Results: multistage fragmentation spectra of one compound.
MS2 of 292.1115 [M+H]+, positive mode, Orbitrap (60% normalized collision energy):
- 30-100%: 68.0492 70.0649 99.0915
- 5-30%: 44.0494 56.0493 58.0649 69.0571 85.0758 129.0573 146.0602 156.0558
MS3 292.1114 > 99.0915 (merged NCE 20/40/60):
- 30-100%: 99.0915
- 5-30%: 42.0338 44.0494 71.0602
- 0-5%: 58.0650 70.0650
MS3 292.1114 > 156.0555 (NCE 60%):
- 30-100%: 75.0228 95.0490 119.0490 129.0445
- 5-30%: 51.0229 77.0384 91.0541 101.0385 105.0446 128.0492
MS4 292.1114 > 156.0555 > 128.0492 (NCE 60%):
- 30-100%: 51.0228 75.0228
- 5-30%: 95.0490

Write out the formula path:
C14H18N3O2S+ -(C9H7NO2S)-> C5H11N2+
Which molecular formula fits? C14H17N3O2S. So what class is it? Organoheterocyclic compounds / Isoquinolines and derivatives. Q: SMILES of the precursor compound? c1cncc2cccc(S(=O)(=O)N3CCCNCC3)c12. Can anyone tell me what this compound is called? Fasudil.
